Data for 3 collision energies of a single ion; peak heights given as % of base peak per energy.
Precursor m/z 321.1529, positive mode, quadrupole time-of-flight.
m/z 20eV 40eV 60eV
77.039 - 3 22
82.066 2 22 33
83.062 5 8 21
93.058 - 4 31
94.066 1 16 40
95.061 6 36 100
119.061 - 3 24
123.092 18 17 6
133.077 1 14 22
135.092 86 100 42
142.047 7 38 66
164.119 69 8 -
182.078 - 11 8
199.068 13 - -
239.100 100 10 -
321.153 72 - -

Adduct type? [M+H]+
Formula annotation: C16H18F2N4O
Write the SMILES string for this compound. c1(F)cc(F)ccc1NC(=O)CN1CCCC1c1ccnn1C
